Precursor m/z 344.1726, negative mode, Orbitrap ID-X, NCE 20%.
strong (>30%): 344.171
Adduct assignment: [M-H]-. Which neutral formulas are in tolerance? C13H28FNO8 (-0.1 ppm), C17H23N5O3 (-0.6 ppm), C11H24N9O2P (+2.4 ppm); 18 CHNOPSFCl formulas within 5 ppm. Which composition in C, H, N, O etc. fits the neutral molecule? C17H23N5O3. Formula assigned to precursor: C17H22N5O3-.
